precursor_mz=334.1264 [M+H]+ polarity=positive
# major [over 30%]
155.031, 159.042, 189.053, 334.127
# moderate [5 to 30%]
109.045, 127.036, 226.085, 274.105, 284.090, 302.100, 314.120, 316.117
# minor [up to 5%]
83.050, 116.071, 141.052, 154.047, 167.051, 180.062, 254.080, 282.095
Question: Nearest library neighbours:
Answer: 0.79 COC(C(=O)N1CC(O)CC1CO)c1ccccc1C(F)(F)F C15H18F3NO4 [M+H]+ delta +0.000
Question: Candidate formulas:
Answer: C15H18F3NO4 (+1.0 ppm), C11H23ClF2N3O2P (+2.0 ppm), C12H18F2N5O2P (+7.5 ppm), C14H24NO4PS (+8.3 ppm); 62 CHNOPSFCl formulas within 10 ppm
Question: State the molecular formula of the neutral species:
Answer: C15H18F3NO4
Question: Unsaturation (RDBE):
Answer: 6
Question: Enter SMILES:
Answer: COC(C(=O)NC1COCCC1O)c1ccccc1C(F)(F)F
Question: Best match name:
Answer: rac-N-[(3R,4R)-4-hydroxyoxan-3-yl]-2-methoxy-2-[2-(trifluoromethyl)phenyl]acetamide
Question: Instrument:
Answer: Bruker timsTOF Pro 2
Question: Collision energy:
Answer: stepped 20/40/60 eV
Question: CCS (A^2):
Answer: 168.7
